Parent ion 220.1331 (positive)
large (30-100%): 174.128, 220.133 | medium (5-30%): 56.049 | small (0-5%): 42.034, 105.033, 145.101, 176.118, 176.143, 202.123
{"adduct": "[M+H]+", "candidate_formulas": "C13H17NO2 (-0.5 ppm), C8H18ClN5 (+3.4 ppm), C6H17N7S (-3.6 ppm)", "formula": "C13H17NO2", "neutral_losses": "H2O (water) to 202.123, CH2O2 (formic acid (or H2O + CO)) to 174.128", "groups": "carboxylic acid; secondary amine; benzene ring; piperidine", "smiles": "Cc1cccc(C2(C(=O)O)CCNCC2)c1", "name": "4-(3-methylphenyl)piperidine-4-carboxylic acid", "instrument": "Orbitrap ID-X", "collision_energy": "NCE 20"}
